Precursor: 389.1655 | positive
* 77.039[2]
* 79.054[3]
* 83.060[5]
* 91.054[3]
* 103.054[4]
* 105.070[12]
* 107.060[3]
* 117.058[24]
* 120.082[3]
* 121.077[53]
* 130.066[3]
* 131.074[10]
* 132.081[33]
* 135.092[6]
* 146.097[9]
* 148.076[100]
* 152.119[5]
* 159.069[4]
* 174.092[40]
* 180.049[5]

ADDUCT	[M+H]+
CANDIDATE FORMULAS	C11H26ClFN8O2S (+2.6 ppm), C19H24N4O3S (+3.4 ppm), C24H24N2OS (-7.0 ppm); 110 CHNOPSFCl formulas within 10 ppm
FORMULA	C19H24N4O3S
FRAGMENTS	174.092 C11H12NO+; 148.076 C9H10NO+; 121.077 C7H9N2+
SMILES	CC(=O)N1c2ccc(S(=O)(=O)NCC3CCn4ccnc4C3)cc2CC1C
INSTRUMENT	Bruker timsTOF Pro 2
COLLISION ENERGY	60 eV
CCS	187.1
